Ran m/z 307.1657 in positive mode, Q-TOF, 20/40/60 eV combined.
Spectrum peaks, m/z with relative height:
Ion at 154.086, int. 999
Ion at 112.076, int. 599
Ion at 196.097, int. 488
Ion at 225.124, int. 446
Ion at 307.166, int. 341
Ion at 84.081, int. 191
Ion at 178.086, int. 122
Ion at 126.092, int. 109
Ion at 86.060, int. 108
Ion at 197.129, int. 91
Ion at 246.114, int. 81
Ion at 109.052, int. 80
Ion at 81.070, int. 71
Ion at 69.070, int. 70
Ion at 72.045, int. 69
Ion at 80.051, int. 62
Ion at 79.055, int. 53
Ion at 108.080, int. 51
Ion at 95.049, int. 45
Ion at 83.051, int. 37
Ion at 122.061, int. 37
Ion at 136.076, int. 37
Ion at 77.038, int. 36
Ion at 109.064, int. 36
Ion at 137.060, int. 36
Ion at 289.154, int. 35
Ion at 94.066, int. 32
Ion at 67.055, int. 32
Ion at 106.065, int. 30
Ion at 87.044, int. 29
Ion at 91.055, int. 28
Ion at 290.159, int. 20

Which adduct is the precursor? [M+H]+. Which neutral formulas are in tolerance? C16H28ClFS (0.0 ppm), C9H22N8O2S (-0.7 ppm), C16H22N2O4 (+1.5 ppm), C15H27ClO4 (-4.5 ppm), C16H23ClN4 (-8.8 ppm); 24 CHNOPSFCl formulas within 10 ppm. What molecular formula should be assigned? C16H22N2O4. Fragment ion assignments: 196.097 C10H14NO3+; 154.086 C8H12NO2+; 112.076 C6H10NO+. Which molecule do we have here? 7-{2-[2-(furan-2-yl)morpholin-4-yl]-2-oxoethyl}azepan-2-one. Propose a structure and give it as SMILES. c1coc(C2CN(C(=O)CC3CCCCC(=O)N3)CCO2)c1.
